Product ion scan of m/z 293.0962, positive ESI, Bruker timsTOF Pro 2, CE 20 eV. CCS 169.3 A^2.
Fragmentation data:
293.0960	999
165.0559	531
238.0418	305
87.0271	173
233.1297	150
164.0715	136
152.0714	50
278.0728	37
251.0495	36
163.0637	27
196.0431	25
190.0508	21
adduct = [M+H]+
formula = C14H16N2O3S
smiles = n1nc(-c2ccc(OC)c(OC)c2)oc1SCC(=C)C
